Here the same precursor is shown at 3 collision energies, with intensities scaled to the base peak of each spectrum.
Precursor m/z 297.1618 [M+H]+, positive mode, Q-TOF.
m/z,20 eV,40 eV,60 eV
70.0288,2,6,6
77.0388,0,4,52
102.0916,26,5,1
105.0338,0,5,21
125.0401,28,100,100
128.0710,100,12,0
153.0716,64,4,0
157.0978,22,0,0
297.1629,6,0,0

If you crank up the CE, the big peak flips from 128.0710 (C6H10NO2+) to 125.0401 (C7H6FO+).
{"fragments": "157.0978 C7H13N2O2+; 153.0716 C9H10FO+; 128.0710 C6H10NO2+; 125.0401 C7H6FO+; 105.0338 C7H5O+; 102.0916 C5H12NO+; 77.0388 C6H5+", "formula": "C15H21FN2O3", "smiles": "CCOc1ccc(CNC(=O)N2CCOC(C)C2)cc1F"}
